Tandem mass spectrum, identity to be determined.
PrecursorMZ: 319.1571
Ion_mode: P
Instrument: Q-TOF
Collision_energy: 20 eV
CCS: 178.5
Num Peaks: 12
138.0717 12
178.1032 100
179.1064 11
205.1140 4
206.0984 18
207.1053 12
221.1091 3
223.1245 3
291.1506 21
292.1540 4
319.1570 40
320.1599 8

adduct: [M+H]+
formula: C16H19FN4O2
smiles: Cc1ccc(F)c(N2CCCC(n3cc(CCO)nn3)C2=O)c1
name: 1-(2-fluoro-5-methylphenyl)-3-[4-(2-hydroxyethyl)-1H-1,2,3-triazol-1-yl]piperidin-2-one
